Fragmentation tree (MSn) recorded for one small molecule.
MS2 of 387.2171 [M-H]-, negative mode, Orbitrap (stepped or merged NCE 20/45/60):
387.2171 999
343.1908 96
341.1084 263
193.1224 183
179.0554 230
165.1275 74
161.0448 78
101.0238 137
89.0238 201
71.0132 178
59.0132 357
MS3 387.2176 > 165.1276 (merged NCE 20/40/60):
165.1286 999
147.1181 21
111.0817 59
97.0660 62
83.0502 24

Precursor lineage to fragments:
C23H31O5- -(C12H14O4)-> C11H17O-
Formula	C23H32O5
Class	Lipids and lipid-like molecules / Fatty Acyls
Smiles	O=C(O)CCCC=CCC1C(O)CC(O)C1C=CC(O)CCc1ccccc1
Name	Bimatoprost Acid
